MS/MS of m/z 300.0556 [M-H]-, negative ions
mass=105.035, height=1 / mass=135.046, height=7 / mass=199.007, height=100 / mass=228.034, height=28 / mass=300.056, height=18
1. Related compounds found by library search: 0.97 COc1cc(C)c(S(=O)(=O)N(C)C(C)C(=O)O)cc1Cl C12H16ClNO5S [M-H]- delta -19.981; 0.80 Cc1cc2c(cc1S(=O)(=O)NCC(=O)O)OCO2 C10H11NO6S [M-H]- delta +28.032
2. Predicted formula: C12H15NO6S
3. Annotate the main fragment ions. 228.034 C9H10NO4S-, 199.007 C8H7O4S-, 135.046 C8H7O2-
4. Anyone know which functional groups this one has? carboxylic acid, sulfonamide, benzene ring
5. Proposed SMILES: Cc1cc2c(cc1S(=O)(=O)N(C)C(C)C(=O)O)OCO2
6. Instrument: Bruker timsTOF Pro 2
7. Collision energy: 20 eV
8. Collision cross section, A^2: 165.8
